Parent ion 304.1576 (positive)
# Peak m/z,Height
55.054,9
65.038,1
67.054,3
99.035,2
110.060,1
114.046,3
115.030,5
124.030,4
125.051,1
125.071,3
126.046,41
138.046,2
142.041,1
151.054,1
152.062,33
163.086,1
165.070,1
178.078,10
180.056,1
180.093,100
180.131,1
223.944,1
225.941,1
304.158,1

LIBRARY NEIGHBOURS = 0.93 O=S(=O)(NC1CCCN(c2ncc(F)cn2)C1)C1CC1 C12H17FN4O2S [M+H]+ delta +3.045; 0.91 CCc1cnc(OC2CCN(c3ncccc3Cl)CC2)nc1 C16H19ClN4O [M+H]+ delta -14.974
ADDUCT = [M+H]+
CANDIDATE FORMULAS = C14H25NO4S (-0.3 ppm), C12H19F2N5O2 (-1.2 ppm), C15H18FN5O (+2.6 ppm), C15H26FNS2 (+4.1 ppm); 11 CHNOPSFCl formulas within 5 ppm
FORMULA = C15H18FN5O
FRAGMENTS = 180.093 C9H11FN3+; 152.062 C7H7FN3+; 126.046 C5H5FN3+
RDBE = 9
SMILES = CCc1cnc(OC2CCN(c3ncc(F)cn3)CC2)nc1
INSTRUMENT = Orbitrap ID-X
COLLISION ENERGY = NCE 15/20/60 merged
